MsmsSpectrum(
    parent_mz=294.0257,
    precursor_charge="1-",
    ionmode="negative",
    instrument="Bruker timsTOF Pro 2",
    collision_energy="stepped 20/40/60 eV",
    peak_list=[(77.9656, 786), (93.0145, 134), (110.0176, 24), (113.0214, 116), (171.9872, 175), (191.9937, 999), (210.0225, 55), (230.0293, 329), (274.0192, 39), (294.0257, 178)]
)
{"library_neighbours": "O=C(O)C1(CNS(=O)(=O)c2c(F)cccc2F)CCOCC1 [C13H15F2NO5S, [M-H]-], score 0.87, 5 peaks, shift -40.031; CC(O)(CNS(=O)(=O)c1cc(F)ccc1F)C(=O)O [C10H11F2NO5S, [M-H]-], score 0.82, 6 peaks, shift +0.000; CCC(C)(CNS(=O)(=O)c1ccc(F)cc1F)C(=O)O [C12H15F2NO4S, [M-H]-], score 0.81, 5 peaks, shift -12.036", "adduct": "[M-H]-", "candidate_formulas": "C10H11F2NO5S (+1.3 ppm), C13H8ClF2N3O (+2.0 ppm), C10H14FNO4S2 (-6.3 ppm), C7H11Cl2N7O2 (-7.3 ppm); 55 CHNOPSFCl formulas within 10 ppm", "formula": "C10H11F2NO5S", "groups": "carboxylic acid, alcohol, sulfonamide, benzene ring, aryl fluoride", "smiles": "O=S(=O)(NCC(C)(O)C(=O)O)c1c(F)cccc1F", "name": "3-(2,6-difluorobenzenesulfonamido)-2-hydroxy-2-methylpropanoic acid"}
